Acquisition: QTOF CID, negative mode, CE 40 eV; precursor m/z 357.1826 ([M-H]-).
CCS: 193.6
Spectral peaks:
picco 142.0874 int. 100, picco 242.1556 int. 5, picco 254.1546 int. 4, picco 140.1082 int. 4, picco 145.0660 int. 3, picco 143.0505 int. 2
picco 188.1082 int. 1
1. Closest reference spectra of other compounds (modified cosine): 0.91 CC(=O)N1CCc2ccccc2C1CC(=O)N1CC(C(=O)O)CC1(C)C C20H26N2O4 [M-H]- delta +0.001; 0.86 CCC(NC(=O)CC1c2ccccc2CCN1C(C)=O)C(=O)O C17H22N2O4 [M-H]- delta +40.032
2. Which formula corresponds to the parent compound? C20H26N2O4
3. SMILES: CC(=O)N1CCc2ccccc2C1CC(=O)NC1(C(=O)O)CCCCC1
4. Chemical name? 1-[2-(2-acetyl-1,2,3,4-tetrahydroisoquinolin-1-yl)acetamido]cyclohexane-1-carboxylic acid
